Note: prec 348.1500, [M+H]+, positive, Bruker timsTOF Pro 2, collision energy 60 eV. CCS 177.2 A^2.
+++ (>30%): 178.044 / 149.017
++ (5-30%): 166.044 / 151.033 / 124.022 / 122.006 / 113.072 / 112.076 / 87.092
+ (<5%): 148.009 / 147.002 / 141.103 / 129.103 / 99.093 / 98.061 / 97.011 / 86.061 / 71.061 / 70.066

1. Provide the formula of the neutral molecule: C16H21N5O2S
2. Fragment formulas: 178.044 C8H8N3S+, 166.044 C7H8N3S+, 151.033 C7H7N2S+, 149.017 C7H5N2S+, 113.072 C5H9N2O+, 112.076 C6H10NO+, 98.061 C5H8NO+, 87.092 C4H11N2+
3. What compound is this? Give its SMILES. CC(=O)N1CCN(C(=O)CCNc2ncnc3scc(C)c23)CC1
4. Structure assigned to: 1-(4-acetylpiperazin-1-yl)-3-({5-methylthieno[2,3-d]pyrimidin-4-yl}amino)propan-1-one
